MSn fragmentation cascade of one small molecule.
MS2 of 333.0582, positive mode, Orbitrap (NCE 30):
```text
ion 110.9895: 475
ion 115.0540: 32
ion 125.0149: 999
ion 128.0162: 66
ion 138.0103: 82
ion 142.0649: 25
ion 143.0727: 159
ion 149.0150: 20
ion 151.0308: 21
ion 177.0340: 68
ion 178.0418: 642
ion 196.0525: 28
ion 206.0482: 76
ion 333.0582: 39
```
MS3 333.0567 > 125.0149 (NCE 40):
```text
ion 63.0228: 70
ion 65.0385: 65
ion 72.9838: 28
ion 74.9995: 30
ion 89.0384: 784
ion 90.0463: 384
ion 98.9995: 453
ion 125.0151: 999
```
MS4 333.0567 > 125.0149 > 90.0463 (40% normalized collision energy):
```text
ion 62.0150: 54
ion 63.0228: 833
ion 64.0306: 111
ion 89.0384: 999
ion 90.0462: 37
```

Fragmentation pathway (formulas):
C15H14ClN4OS+ -(C8H8N4OS)-> C7H6Cl+ -(Cl)-> C7H6+
Which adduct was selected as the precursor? [M+H]+
Write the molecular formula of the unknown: C15H13ClN4OS
Q: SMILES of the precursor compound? O=C(NCc1cn(Cc2ccccc2Cl)nn1)c1cccs1
